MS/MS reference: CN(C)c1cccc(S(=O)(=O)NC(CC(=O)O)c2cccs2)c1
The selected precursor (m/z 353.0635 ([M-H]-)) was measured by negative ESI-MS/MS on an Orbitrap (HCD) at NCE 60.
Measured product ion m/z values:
Peak m/z, RA, assignment
59.013, 6, C2H3O2-
61.970, 11, NOS-
63.962, 31, O2S-
78.973, 9, HNO2S-
79.981, 64, H2NO2S-
82.996, 3, C4H3S-
120.069, 22, 
135.092, 73, 
136.076, 4, 
183.023, 19, C7H7N2O2S-
184.030, 31, C7H8N2O2S-
199.054, 100, C8H11N2O2S-
